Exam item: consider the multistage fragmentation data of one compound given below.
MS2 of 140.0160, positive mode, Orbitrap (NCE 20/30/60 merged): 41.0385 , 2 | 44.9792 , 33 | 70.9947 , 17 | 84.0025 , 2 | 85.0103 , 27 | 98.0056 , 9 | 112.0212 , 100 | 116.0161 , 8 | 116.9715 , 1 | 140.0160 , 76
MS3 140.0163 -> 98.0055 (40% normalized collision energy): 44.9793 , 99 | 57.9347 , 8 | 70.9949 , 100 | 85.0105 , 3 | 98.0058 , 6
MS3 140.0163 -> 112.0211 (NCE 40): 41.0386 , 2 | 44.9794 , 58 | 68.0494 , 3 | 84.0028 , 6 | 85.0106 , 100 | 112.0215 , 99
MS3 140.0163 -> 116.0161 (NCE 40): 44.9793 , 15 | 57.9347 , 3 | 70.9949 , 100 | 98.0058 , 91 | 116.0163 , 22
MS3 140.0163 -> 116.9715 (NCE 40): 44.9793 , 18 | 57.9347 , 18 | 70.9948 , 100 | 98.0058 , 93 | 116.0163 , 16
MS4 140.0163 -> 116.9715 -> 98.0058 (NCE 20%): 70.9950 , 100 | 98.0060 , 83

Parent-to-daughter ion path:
C6H6NOS+ -(C2H2O)-> C4H4NS+
C6H6NOS+ -(CO)-> C5H6NS+
C6H6NOS+ -(C2)-> C4H6NOS+
Adduct: [M+H-H2O]+
Formula: C6H7NO2S
Smiles: O=C(O)CCc1cscn1
